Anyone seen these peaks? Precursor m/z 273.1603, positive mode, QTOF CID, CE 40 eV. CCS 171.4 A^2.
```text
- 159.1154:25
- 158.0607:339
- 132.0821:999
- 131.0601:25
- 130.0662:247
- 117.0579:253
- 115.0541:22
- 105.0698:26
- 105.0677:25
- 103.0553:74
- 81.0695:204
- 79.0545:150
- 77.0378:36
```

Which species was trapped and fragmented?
[M+H]+
Candidate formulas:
C9H20N8S (-0.5 ppm), C16H20N2O2 (+2.0 ppm), C13H21FN2O3 (-2.2 ppm), C9H17FN8O (+7.7 ppm); 13 CHNOPSFCl formulas within 10 ppm
Chemical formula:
C16H20N2O2
Top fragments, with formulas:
158.0607 C10H8NO+; 132.0821 C9H10N+; 130.0662 C9H8N+; 117.0579 C8H7N+; 81.0695 C6H9+; 79.0545 C6H7+; 77.0378 C6H5+
Inferred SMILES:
Cc1ccc2[nH]c(C(=O)NC3CCC(O)CC3)cc2c1
